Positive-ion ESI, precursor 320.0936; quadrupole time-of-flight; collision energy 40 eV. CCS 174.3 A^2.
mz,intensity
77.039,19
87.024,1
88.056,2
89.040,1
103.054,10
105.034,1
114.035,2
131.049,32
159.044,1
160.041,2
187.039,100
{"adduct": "[M+H]+", "formula": "C16H14FNO5", "smiles": "c1(Oc2ccccc2)ccc(C(=O)N2CCC(F)(C(=O)O)C2)o1", "name": "3-fluoro-1-(5-phenoxyfuran-2-carbonyl)pyrrolidine-3-carboxylic acid"}
